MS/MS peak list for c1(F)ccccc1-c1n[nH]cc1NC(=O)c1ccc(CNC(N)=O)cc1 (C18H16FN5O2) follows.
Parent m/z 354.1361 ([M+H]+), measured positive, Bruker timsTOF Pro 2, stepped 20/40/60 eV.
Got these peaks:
89.0387	15
90.0468	10
118.0414	24
119.0501	11
132.0449	13
149.0515	42
160.0402	40
176.0623	32
177.0669	22
294.1040	100
337.1097	95
354.1369	61
Collision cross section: 207.2
